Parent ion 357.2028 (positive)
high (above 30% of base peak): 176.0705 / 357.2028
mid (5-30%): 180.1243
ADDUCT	[M+H]+
NEUTRAL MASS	356.1961
CANDIDATE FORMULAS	C13H25ClN10 (+0.9 ppm), C18H24N6O2 (-1.5 ppm), C13H24F4N6O (+2.1 ppm), C10H26ClFN10O (-2.4 ppm), C19H33O2PS (+4.6 ppm); 26 CHNOPSFCl formulas within 5 ppm
FORMULA	C18H24N6O2
FRAGMENTS	180.1243 C8H14N5+; 176.0705 C10H10NO2+
SMILES	CN(C)C(=O)c1ccc(C(=O)N2CCC(c3nc(N)n(C)n3)CC2)cc1
INSTRUMENT	Orbitrap ID-X
COLLISION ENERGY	20% (normalized)
